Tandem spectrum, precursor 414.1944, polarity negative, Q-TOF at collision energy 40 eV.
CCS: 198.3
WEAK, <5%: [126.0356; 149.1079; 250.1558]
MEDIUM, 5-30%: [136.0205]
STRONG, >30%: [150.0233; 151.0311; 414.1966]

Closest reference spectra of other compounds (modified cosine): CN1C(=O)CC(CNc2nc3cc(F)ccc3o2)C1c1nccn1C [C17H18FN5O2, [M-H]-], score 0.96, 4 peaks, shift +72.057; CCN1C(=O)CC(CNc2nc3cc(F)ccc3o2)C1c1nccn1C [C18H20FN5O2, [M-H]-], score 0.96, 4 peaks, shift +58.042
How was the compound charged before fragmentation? [M-H]-
Calculate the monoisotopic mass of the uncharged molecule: 415.2020
Formulas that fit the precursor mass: C21H26FN5O3 (-0.7 ppm), C18H30ClF4N3O (+0.8 ppm), C15H32F2N5O2PS (+8.3 ppm), C16H26FN7O5 (+9.0 ppm); 85 CHNOPSFCl formulas within 10 ppm
Top-ranked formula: C21H26FN5O3
Output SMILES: COCCN1C(=O)CC(CNc2nc3cc(F)ccc3o2)C1c1cnn(C(C)C)c1
